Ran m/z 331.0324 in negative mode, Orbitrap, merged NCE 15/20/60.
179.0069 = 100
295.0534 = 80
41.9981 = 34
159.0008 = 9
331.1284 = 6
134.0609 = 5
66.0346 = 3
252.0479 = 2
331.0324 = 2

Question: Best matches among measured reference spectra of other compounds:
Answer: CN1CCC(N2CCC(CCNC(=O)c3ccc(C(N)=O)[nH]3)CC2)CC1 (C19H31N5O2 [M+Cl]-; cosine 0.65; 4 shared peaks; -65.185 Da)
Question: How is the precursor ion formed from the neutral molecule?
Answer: [M+Cl]-
Question: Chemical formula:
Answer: C10H11F3N2O5
Question: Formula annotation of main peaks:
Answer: 295.0534 C10H10F3N2O5-, 41.9981 CNO-
Question: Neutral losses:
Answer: ClH (hydrogen chloride) to 295.0534
Question: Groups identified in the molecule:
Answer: alcohol, pyrimidine, trifluoromethyl
Question: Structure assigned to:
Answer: Trifluridine
Question: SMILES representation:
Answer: O=c1[nH]c(=O)n(C2CC(O)C(CO)O2)cc1C(F)(F)F
